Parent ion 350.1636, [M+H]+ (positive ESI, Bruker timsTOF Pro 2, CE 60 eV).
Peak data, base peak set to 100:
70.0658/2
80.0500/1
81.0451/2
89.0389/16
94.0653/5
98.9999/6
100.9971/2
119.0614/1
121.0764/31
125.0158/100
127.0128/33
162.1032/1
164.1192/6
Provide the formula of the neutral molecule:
C18H24ClN3O2
What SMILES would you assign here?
N1(CC(O)COCc2ccc(Cl)cc2)CCC(c2ccn[nH]2)CC1
